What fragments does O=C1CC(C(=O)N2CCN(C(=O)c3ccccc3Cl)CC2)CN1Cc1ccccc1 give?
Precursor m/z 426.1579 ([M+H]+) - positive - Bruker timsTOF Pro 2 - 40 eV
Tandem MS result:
91.0545 [100]  120.0813 [8]  138.9949 [12]  307.0841 [4]
Collision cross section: 192.8
